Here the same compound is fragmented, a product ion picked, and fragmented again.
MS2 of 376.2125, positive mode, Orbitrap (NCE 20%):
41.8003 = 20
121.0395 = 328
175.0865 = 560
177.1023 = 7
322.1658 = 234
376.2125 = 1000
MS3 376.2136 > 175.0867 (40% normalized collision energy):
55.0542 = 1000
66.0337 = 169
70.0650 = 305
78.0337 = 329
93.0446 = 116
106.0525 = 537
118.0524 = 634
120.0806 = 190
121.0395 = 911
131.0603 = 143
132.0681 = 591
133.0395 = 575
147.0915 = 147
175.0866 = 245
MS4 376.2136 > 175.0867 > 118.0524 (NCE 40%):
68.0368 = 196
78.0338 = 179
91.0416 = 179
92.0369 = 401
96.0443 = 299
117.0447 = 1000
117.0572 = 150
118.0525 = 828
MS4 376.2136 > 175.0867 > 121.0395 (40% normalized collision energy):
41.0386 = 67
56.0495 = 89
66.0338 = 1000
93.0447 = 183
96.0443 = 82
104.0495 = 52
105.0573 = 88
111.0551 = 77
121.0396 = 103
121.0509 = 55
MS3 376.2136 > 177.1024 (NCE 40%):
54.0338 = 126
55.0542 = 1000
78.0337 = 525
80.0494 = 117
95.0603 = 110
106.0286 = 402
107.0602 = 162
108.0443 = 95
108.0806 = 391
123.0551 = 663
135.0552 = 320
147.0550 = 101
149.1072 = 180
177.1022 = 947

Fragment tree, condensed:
C22H26N5O+ -(C12H15N3)-> C10H11N2O+ -(C3H5O)-> C7H6N2+
C22H26N5O+ -(C12H15N3)-> C10H11N2O+ -(C4H6)-> C6H5N2O+
C22H26N5O+ -(C12H13N3)-> C10H13N2O+
- Adduct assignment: [M+H]+
- What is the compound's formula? C22H25N5O
- Canonical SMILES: O=C(c1ccc(NCC2CC2)nc1)N1CCC(c2c[nH]c3ncccc23)CC1
